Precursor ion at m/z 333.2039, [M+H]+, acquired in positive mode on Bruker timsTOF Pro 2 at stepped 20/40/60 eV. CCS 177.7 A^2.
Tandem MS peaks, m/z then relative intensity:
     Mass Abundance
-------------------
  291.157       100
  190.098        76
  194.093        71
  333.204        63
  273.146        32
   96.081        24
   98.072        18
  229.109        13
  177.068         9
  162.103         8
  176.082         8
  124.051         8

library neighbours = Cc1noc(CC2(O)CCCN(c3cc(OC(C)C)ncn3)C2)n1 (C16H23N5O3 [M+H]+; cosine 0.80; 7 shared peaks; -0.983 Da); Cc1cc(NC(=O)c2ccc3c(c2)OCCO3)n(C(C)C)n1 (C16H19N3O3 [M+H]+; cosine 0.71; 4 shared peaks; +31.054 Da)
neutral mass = 332.1961
formula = C16H24N6O2
fragments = 291.157 C13H19N6O2+; 194.093 C9H12N3O2+; 190.098 C10H12N3O+
smiles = CC(C)Oc1cc(N2CCCC(O)(Cc3nncn3C)C2)ncn1
